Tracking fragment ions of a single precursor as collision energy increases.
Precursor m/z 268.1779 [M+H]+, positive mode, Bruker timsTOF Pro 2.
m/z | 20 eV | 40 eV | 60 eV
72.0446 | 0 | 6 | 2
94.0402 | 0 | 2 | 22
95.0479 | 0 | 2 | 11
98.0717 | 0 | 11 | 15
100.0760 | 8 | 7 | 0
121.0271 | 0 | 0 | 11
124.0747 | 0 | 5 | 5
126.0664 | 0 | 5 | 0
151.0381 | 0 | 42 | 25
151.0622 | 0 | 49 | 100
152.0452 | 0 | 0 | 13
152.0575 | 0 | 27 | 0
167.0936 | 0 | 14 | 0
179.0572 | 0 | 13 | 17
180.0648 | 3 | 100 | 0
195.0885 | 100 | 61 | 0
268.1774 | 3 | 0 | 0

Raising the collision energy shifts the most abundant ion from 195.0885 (C8H11N4O2+) to 151.0622 (C6H7N4O+).
Q: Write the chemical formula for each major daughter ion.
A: 195.0885 C8H11N4O2+; 180.0648 C7H8N4O2+; 179.0572 C7H7N4O2+; 167.0936 C7H11N4O+; 152.0452 C6H6N3O2+; 151.0622 C6H7N4O+; 151.0381 C6H5N3O2+; 98.0717 C4H8N3+
Q: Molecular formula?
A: C12H21N5O2
Q: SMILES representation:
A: CCN(CC)C(=O)Nc1c(OC)ncnc1N(C)C
Q: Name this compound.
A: 1-[4-(dimethylamino)-6-methoxypyrimidin-5-yl]-3,3-diethylurea
